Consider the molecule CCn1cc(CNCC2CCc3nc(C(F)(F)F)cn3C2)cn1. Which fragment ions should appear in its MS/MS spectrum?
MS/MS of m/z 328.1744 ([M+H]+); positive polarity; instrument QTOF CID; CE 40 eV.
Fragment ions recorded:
81.045=28% (C4H5N2+);
109.076=100% (C6H9N2+);
171.074=8% (C8H9F2N2+)
